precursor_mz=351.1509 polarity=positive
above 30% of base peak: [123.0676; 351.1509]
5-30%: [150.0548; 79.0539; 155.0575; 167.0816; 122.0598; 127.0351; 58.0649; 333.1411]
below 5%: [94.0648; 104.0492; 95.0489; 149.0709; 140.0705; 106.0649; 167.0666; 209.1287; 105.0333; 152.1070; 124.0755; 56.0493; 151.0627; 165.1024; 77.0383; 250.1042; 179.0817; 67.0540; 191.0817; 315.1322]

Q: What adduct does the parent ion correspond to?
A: [M+H]+
Q: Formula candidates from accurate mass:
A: C12H21F2N6O2P (+1.3 ppm), C18H20F2N2O3 (-1.6 ppm), C12H25ClF2N2O5 (+4.6 ppm), C15H21F3N2O4 (-4.9 ppm); 36 CHNOPSFCl formulas within 5 ppm
Q: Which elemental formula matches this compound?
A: C18H20F2N2O3
Q: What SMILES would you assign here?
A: CCc1cc(C(=O)NC(CC)C(O)c2c(F)cccc2F)cc(=O)[nH]1
Q: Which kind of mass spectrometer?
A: Orbitrap ID-X
Q: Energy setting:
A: NCE 20/45/60 merged
